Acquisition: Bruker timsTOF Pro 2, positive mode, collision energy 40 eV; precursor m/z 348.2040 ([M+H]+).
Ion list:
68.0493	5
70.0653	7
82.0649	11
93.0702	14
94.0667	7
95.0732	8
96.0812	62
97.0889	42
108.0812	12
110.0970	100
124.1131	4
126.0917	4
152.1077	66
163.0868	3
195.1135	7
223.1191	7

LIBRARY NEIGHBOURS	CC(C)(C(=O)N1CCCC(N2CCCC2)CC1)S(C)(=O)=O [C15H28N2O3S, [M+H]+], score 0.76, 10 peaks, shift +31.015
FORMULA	C17H25N5O3
RDBE	8
SMILES	C1C(n2cc(C(=O)OC)nn2)CCN1C(C)c1ncc(C(C)(C)C)o1
